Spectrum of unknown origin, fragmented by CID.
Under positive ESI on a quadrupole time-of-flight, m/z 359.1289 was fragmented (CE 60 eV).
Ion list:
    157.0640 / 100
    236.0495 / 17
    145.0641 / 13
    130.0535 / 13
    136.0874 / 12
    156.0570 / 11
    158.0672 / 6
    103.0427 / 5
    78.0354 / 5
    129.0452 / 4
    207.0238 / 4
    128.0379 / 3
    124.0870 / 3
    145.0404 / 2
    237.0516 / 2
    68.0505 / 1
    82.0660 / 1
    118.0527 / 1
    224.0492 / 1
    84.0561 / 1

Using [M+H]+, the arithmetic 359.1289 - 1.0073 gives 358.1216 Da for M.
Formula: C16H18N6O2S, +1.2 ppm, RDBE 11 (one of 98 candidates at 10 ppm).
Product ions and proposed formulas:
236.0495 C10H10N3O2S+, loss of C6H9N3
207.0238 C9H7N2O2S+, loss of C7H12N4
156.0570 C9H6N3+, loss of C7H13N3O2S
136.0874 C7H10N3+, loss of C9H9N3O2S
130.0535 C8H6N2+, loss of C8H13N4O2S
129.0452 C8H5N2+, loss of C8H14N4O2S
For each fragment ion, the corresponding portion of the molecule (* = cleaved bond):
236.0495 *CNc1ncnc2ccc(S(C)(=O)=O)cc12
207.0238 *c1ncnc2ccc(S(C)(=O)=O)cc12
156.0570 *CNc1ncnc2ccc(*)cc12
136.0874 *Cc1nnc(C)n1C1CC1
We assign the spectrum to N-[(4-cyclopropyl-5-methyl-4H-1,2,4-triazol-3-yl)methyl]-6-methanesulfonylquinazolin-4-amine, formula C16H18N6O2S, SMILES C1CC1n1c(C)nnc1CNc1ncnc2ccc(S(C)(=O)=O)cc12.
